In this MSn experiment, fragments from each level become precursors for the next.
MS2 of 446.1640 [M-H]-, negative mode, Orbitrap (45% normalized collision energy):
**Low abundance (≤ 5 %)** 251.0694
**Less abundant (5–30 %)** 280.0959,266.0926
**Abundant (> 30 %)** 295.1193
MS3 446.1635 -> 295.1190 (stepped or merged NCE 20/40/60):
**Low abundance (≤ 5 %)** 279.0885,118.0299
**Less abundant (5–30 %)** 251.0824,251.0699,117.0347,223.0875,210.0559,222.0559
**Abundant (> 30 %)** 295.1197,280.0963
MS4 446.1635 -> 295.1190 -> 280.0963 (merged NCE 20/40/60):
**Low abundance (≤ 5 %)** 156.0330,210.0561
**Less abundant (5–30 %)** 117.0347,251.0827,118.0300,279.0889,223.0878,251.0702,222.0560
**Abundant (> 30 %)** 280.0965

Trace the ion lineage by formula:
C24H21FN5O3- -(C8H6FNO)-> C16H15N4O2- -(CH3)-> C15H12N4O2-
FORMULA: C24H22FN5O3
SMILES: COc1ccc(-c2cc3nc4c(c(=O)n3[nH]2)CN(C(=O)NCc2cccc(F)c2)CC4)cc1
